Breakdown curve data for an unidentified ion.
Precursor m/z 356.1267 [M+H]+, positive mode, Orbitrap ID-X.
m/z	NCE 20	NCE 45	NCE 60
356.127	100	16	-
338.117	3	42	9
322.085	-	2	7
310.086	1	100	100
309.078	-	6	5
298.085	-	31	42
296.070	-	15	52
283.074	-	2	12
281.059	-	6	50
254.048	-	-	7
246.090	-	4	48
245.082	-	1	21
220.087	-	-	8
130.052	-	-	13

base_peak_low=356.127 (C18H19ClN5O+); base_peak_high=310.086 (C16H13ClN5+)
What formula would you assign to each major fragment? 338.117 C18H17ClN5+; 310.086 C16H13ClN5+; 298.085 C15H13ClN5+; 296.070 C15H11ClN5+; 283.074 C15H12ClN4+; 281.059 C15H10ClN4+; 245.082 C15H9N4+
Composition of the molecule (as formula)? C18H18ClN5O
Which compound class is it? Benzene and substituted derivatives / Aniline and substituted anilines
Suggested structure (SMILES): OCCCNc1cc(-c2ccnc(Nc3cccc(Cl)c3)n2)ccn1
